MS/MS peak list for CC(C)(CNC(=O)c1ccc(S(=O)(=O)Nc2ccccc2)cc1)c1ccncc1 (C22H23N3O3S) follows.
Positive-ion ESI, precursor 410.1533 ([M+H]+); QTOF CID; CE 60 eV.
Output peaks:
79.042 = 2
80.049 = 2
93.058 = 14
104.026 = 5
105.058 = 3
106.065 = 100
120.081 = 21
121.089 = 37
122.097 = 18
134.097 = 7
167.074 = 8
168.081 = 6
196.076 = 8
254.142 = 5
